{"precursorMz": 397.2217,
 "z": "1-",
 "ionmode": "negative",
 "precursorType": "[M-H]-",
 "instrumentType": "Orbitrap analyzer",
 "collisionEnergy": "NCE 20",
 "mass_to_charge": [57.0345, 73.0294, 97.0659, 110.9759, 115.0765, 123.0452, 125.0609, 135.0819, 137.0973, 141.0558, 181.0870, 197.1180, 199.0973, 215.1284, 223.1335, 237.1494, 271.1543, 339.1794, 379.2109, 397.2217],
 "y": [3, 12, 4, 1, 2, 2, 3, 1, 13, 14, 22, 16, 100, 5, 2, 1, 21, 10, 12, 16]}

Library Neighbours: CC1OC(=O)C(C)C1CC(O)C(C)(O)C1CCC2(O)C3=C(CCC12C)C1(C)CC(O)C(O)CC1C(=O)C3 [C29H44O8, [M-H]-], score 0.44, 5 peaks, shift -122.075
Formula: C21H34O7
Precursor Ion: C21H33O7-
Smiles: C1CC(CC(CC)OC(=O)C(C)C2CCC(CC(C)=O)O2)OC1C(C)C(=O)O
